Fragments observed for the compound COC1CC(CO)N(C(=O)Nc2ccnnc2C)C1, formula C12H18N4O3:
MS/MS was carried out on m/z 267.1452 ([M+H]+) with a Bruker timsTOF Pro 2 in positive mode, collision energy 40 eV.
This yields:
136.051 100; 132.102 10; 126.055 14; 110.072 72; 100.076 7; 82.066 19; 80.050 8
